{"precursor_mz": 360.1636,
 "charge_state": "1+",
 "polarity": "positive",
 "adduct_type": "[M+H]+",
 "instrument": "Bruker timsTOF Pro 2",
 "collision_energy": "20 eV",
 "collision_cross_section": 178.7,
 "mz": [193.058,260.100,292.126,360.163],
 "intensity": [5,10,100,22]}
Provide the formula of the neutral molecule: C18H19F2N5O. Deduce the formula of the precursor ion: C18H20F2N5O+. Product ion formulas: 292.126 C15H16F2N3O+, 260.100 C14H12F2N3+, 193.058 C10H7F2N2+. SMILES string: COC1CC(c2ncc[nH]2)N(Cc2ccn(-c3c(F)cccc3F)n2)C1.
